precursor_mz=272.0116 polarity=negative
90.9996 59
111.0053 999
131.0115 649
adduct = [M-H]-
formula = C10H6F3N3OS
fragments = 131.0115 C6H2F3-, 111.0053 C6HF2-
name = 2,3,6-trifluoro-N-(3-methyl-1,2,4-thiadiazol-5-yl)benzamide
smiles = Cc1nsc(NC(=O)c2c(F)ccc(F)c2F)n1
instrument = Bruker timsTOF Pro 2
collision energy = 40 eV
ccs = 152.8
